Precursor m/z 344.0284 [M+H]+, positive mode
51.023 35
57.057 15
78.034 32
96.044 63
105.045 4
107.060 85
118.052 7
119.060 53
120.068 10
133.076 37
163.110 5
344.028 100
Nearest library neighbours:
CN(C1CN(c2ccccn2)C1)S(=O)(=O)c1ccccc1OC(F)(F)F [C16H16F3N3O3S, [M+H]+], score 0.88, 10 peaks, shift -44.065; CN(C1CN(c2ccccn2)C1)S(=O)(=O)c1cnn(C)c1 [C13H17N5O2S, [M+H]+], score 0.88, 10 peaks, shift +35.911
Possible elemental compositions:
C13H14ClN3O2S2 (-1.4 ppm), C8H11F2N5O4S2 (-2.7 ppm), C8H14ClF3NO6P (+3.5 ppm); 61 CHNOPSFCl formulas within 5 ppm
Write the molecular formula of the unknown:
C13H14ClN3O2S2
Which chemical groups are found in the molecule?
sulfonamide, pyridine, thiophene, aryl chloride
Putative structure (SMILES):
c1(S(=O)(=O)N(C)C2CN(c3ccccn3)C2)ccc(Cl)s1
Which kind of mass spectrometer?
Orbitrap ID-X, MSn scans merged into one pseudo-MS2
Energy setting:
merged NCE 20/40/45/60
